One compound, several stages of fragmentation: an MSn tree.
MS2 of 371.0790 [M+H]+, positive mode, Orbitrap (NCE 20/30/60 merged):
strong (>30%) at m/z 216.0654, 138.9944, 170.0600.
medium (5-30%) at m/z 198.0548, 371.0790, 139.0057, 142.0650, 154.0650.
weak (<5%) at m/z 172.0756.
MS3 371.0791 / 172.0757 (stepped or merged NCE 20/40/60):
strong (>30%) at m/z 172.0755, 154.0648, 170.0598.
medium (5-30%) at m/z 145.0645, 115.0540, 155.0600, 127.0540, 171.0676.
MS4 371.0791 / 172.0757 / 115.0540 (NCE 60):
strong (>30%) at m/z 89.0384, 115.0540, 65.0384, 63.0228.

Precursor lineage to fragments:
C19H16ClN2O4+, minus C8H6ClNO3 gives C11H10NO+, minus C2H3NO gives C9H7+
Question: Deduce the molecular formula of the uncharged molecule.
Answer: C19H15ClN2O4
Question: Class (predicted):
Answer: Benzoic acids and derivatives
Question: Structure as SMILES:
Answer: O=C(NC(Cc1cc(=O)[nH]c2ccccc12)C(=O)O)c1ccc(Cl)cc1
Question: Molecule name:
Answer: rebamipide
